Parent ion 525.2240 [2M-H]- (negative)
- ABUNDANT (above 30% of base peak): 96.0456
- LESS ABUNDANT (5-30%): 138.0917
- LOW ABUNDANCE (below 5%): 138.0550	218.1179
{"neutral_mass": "263.1158", "formula": "C14H17NO4", "fragments": "138.0917 C8H12NO-; 96.0456 C5H6NO-", "smiles": "O=C(CC1CC=CCC1)NCc1ccc(C(=O)O)o1", "instrument": "Bruker timsTOF Pro 2", "collision_energy": "60 eV", "ccs": "226.4"}
